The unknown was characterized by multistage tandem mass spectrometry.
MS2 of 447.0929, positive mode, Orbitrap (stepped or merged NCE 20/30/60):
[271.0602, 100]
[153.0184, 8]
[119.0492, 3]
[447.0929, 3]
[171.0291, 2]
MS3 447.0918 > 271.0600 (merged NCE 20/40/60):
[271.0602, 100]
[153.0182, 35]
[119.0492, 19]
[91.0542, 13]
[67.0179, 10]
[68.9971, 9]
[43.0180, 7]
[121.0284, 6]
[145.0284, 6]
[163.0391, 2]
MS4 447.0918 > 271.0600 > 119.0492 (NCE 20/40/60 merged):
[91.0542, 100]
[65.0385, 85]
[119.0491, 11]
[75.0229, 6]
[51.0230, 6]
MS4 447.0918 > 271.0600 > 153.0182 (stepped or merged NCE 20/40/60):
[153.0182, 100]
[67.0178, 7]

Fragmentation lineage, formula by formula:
C21H19O11+ -(C6H8O6)-> C15H11O5+ -(C7H4O4)-> C8H7O+
- What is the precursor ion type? [M+H]+
- What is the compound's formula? C21H18O11
- Top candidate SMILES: O=C(O)C1OC(Oc2cc(O)c3c(=O)cc(-c4ccc(O)cc4)oc3c2)C(O)C(O)C1O
- Give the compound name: apigenin-7-O-glucuronide
- Taxa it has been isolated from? Tanacetum parthenium, Scutellaria baicalensis, Scutellaria albida, among others
